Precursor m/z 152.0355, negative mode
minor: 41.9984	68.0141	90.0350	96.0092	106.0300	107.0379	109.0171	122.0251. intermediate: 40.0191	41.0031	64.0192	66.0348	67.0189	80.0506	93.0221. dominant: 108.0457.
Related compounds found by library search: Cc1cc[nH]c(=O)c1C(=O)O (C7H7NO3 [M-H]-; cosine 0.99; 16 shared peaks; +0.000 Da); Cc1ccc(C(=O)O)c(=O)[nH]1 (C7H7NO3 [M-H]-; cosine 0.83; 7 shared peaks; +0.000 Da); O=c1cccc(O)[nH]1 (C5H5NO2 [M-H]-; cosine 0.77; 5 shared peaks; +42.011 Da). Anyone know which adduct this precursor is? [M-H]-. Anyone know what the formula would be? C7H7NO3. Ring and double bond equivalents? 5. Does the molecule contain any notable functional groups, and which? carboxylic acid, pyridine. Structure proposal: c1c(C)cc(=O)[nH]c1C(=O)O. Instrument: Orbitrap ID-X. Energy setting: NCE 60.
